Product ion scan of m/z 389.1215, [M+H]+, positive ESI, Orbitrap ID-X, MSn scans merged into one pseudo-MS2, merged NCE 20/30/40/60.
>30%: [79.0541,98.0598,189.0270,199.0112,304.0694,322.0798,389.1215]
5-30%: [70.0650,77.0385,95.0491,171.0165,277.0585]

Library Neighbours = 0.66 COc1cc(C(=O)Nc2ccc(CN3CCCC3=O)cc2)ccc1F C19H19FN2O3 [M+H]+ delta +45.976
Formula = C19H15F3N4O2
Smiles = N#Cc1cc(C(=O)Nc2cccc(CN3CCCC3=O)c2)cnc1C(F)(F)F
